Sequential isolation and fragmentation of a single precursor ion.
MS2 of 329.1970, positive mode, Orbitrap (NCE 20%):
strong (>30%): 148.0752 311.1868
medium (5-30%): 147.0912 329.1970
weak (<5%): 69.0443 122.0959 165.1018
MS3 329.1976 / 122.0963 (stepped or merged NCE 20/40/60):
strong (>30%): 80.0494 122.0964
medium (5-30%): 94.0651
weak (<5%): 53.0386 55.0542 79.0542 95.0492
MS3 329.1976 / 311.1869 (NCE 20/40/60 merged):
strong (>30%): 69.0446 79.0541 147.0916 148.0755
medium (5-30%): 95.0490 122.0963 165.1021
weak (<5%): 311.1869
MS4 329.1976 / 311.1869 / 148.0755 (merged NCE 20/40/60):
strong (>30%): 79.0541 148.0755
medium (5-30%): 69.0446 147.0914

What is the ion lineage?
C18H25N4O2+, minus C10H13N3O2 gives C8H12N+
C18H25N4O2+, minus H2O gives C18H23N4O+, minus C9H13N3 gives C9H10NO+
{"adduct": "[M+H]+", "formula": "C18H24N4O2", "smiles": "O=C(NC1CC(Cn2cccn2)CC1O)c1cc2n(c1)CCCC2"}
